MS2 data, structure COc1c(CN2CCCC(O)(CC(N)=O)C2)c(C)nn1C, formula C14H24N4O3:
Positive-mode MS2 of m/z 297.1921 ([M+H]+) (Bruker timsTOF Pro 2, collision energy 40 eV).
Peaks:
INTENSE (above 30% of base peak): 139.0877 [C7H11N2O+] | MODERATE (5-30%): 124.0638 [C6H8N2O+], 123.0563 [C6H7N2O+] | FAINT (below 5%): 95.0611 [C5H7N2+]
CCS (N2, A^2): 168.1
